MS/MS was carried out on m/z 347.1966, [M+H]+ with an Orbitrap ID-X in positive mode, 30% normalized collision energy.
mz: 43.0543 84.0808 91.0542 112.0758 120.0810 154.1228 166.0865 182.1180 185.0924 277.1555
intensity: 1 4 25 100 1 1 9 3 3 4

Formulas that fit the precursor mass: C19H26N2O4 (+0.2 ppm), C17H28F2N2OS (+0.8 ppm), C14H27ClN6O2 (+2.7 ppm), C13H27N6O3P (+3.2 ppm), C12H23FN8O3 (+4.6 ppm); 20 CHNOPSFCl formulas within 5 ppm. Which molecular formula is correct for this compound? C19H26N2O4. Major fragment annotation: 277.1555 C15H21N2O3+, 185.0924 C8H13N2O3+, 182.1180 C10H16NO2+, 166.0865 C9H12NO2+, 112.0758 C6H10NO+, 91.0542 C7H7+, 84.0808 C5H10N+. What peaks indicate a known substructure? 91.0542 = benzyl/tropylium, 84.0808 = tetrahydropyridinium (piperidine type). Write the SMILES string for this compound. CC(C)C(=O)N1CCC(C(=O)N(CC(=O)O)Cc2ccccc2)CC1.
